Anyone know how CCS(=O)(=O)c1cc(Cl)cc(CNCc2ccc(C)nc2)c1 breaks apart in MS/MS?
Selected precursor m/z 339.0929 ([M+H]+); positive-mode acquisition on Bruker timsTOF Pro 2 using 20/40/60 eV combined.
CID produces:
79.055 3
81.071 3
92.050 2 C6H6N+
93.058 10 C6H7N+
94.066 11 C6H8N+
106.066 11 C7H8N+
107.073 24 C7H9N+
108.081 100 C7H10N+
121.076 4 C7H9N2+
172.983 5 C7H6ClOS+
339.094 99 C16H20ClN2O2S+
Collision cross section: 168.3
